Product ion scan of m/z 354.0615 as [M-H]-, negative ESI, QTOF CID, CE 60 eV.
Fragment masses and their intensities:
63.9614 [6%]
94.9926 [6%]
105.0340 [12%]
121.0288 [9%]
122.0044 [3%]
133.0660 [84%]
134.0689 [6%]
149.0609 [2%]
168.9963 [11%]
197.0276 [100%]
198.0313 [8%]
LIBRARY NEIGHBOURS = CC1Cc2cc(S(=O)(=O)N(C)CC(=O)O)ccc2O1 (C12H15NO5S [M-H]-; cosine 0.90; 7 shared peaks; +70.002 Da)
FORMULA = C16H15F2NO4S
FRAGMENTS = 197.0276 C9H9O3S-, 168.9963 C7H5O3S-, 133.0660 C9H9O-, 105.0340 C7H5O-, 63.9614 O2S-
SMILES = COc1c(F)cc(NS(=O)(=O)c2ccc3c(c2)CCCO3)cc1F
